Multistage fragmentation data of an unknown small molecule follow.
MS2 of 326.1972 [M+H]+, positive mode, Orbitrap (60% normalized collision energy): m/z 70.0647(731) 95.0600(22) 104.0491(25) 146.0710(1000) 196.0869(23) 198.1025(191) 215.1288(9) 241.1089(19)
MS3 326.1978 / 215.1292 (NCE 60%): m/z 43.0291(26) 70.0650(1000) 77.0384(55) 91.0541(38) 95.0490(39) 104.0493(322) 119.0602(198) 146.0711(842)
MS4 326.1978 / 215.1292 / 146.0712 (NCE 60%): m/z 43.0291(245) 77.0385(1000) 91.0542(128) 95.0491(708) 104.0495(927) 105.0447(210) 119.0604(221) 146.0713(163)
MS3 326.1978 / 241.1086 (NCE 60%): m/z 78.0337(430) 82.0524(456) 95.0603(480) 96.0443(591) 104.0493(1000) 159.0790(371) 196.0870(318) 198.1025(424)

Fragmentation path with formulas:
C18H24N5O+, minus C6H9NO gives C12H15N4+, minus C4H7N gives C8H8N3+
C18H24N5O+, minus C5H11N gives C13H13N4O+
FORMULA	C18H23N5O
SMILES	C1CCC(c2nc(-c3ccccc3)n[nH]2)N1C(=O)NC1CCCC1
